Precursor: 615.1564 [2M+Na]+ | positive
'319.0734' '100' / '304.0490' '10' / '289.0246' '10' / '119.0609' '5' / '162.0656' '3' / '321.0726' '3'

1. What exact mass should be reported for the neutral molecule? 296.0831
2. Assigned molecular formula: C13H16N2O4S
3. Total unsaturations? 7
4. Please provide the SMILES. n1c(C)ccn1S(=O)(=O)c1cc(OC)c(C)cc1OC
5. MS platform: Bruker timsTOF Pro 2
6. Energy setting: 60 eV
7. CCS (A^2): 235.5
